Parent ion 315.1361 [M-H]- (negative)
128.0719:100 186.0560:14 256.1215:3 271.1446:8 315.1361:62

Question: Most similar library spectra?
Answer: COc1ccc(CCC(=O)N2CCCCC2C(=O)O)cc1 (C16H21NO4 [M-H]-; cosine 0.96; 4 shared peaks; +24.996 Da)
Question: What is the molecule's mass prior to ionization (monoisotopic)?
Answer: 316.1423
Question: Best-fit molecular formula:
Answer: C17H20N2O4
Question: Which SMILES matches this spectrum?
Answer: COc1ccc2[nH]cc(CC(=O)N3CCC(C)(C(=O)O)C3)c2c1
Question: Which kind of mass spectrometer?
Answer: Bruker timsTOF Pro 2
Question: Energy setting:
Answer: 20 eV
Question: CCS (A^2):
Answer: 178.6
